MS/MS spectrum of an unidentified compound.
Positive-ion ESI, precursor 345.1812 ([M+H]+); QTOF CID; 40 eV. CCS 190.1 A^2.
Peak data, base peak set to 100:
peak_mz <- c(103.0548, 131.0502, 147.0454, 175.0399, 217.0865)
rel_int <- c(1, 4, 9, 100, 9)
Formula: C19H24N2O4
Name: 1-(7-propoxy-2H-chromene-3-carbonyl)piperidine-3-carboxamide
Smiles: CCCOc1ccc2c(c1)OCC(C(=O)N1CCCC(C(N)=O)C1)=C2
